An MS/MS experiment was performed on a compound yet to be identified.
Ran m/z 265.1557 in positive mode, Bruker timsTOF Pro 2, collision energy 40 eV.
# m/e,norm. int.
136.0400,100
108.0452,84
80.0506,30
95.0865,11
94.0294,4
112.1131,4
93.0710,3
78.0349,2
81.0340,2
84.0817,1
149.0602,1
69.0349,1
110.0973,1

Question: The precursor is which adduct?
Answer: [M+H]+
Question: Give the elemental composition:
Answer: C14H20N2O3
Question: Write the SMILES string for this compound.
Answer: CCC1(CO)CCCN1C(=O)c1ncoc1C1CC1
